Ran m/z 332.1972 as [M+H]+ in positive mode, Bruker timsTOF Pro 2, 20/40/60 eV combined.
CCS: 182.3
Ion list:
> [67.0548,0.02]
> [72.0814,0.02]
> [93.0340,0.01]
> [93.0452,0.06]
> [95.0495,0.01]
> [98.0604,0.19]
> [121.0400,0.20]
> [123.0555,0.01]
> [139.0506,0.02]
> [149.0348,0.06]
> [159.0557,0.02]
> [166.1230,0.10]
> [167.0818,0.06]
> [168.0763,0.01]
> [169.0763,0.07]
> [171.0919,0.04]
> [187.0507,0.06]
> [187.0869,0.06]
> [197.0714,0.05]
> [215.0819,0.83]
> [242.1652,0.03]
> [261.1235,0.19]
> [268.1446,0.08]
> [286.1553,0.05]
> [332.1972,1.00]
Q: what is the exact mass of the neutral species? 331.1896. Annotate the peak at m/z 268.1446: C16H18N3O+. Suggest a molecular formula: C18H25N3O3. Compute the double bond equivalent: 8. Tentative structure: CCOC(=O)c1cccnc1NC1CCC(C(=O)N2CCCC2)C1. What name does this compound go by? ethyl 2-{[(1S,3R)-3-(pyrrolidine-1-carbonyl)cyclopentyl]amino}pyridine-3-carboxylate.
